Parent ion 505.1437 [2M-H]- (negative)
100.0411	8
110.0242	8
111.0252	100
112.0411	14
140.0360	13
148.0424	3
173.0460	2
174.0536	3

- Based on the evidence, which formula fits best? C12H12FNO4
- Peak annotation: 111.0252 C6H4FO-, 110.0242 C5H4NO2-, 100.0411 C4H6NO2-
- Which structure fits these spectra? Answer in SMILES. O=C(COc1ccccc1F)NC1(C(=O)O)CC1
- Instrument: Bruker timsTOF Pro 2
- Energy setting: 60 eV
- CCS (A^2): 213.5
